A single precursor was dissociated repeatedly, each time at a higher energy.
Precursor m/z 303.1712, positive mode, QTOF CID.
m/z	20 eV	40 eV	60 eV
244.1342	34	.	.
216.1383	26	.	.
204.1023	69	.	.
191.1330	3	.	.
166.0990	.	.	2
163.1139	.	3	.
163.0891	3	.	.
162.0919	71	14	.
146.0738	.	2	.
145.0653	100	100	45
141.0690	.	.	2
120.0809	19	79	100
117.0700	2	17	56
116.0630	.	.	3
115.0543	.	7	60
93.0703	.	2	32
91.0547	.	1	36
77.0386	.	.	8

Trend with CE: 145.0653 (C10H9O+) dominant early, 120.0809 (C8H10N+) dominant late.
{"adduct": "[M+H-NH3]+", "fragments": "244.1342 C15H18NO2+; 216.1383 C14H18NO+; 204.1023 C12H14NO2+; 162.0919 C10H12NO+; 145.0653 C10H9O+; 120.0809 C8H10N+; 117.0700 C9H9+; 115.0543 C9H7+", "formula": "C17H25N3O3", "smiles": "C(N)(=O)C(NC(=O)CC(NC(C)=O)c1ccc(C)cc1)C(C)C"}
